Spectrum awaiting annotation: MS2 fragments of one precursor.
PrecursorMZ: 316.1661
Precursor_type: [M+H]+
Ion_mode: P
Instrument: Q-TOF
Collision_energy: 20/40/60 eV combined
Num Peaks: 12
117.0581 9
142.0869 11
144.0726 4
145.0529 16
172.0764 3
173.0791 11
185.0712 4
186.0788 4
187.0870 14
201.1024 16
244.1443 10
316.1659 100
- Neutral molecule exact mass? 315.1583
- Best-matching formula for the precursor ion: C17H22N3O3+
- What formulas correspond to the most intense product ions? 244.1443 C14H18N3O+; 201.1024 C12H13N2O+; 187.0870 C11H11N2O+; 186.0788 C11H10N2O+; 185.0712 C11H9N2O+; 145.0529 C9H7NO+; 142.0869 C7H12NO2+; 117.0581 C8H7N+
- From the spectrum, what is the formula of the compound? C17H21N3O3
- How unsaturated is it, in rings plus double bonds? 9
- Write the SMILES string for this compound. COCC(=O)N1CCN(c2ccnc3ccc(OC)cc23)CC1
- Can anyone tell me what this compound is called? 2-methoxy-1-[4-(6-methoxyquinolin-4-yl)piperazin-1-yl]ethan-1-one
